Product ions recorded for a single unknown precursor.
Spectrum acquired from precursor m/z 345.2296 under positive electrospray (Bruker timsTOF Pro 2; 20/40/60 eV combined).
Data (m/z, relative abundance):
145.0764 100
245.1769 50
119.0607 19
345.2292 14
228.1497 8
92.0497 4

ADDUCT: [M+H]+
NEUTRAL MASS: 344.2212
PRECURSOR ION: C19H29N4O2+
FORMULA: C19H28N4O2
RDBE: 8
SMILES: Cc1ccc2nc(CN3CCC(NC(=O)OC(C)(C)C)CC3)cn2c1
NAME: tert-butyl N-[1-({6-methylimidazo[1,2-a]pyridin-2-yl}methyl)piperidin-4-yl]carbamate
